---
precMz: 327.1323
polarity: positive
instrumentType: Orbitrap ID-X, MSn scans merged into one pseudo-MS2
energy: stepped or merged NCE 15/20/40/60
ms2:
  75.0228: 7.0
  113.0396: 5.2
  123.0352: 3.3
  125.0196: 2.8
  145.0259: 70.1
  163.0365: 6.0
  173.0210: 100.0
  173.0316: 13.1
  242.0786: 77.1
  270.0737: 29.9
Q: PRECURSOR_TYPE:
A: [M+H]+
Q: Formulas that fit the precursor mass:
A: C8H20Cl2N10 (+0.2 ppm), C17H21F2O2P (+0.9 ppm), C16H17F3N2O2 (+2.5 ppm); 30 CHNOPSFCl formulas within 5 ppm
Q: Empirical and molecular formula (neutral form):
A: C16H17F3N2O2
Q: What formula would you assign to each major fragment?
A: 270.0737 C13H11F3NO2+; 242.0786 C12H11F3NO+; 173.0210 C8H4F3O+; 145.0259 C7H4F3+; 75.0228 C6H3+
Q: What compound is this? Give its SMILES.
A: O=C(NC1CC1)C1CCCN1C(=O)c1cccc(C(F)(F)F)c1
